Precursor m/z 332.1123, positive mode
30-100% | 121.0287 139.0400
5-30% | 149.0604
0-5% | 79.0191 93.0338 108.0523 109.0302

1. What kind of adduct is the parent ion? [M+H]+
2. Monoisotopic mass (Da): 331.1056
3. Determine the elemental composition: C17H17NO6
4. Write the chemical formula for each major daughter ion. 149.0604 C9H9O2+; 139.0400 C7H7O3+; 121.0287 C7H5O2+; 79.0191 C5H3O+
5. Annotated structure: Cc1oc(CNC(=O)C2Oc3ccccc3OC2C)cc1C(=O)O
6. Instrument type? Bruker timsTOF Pro 2
7. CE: 40 eV
8. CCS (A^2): 178.6
